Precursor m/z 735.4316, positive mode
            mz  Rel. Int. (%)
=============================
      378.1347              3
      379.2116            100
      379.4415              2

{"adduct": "[2M+Na]+", "neutral_mass": "356.2212", "formula": "C20H28N4O2", "fragments": "379.2116 C20H28N4NaO2+", "instrument": "Bruker timsTOF Pro 2", "collision_energy": "40 eV", "ccs": "271.7"}
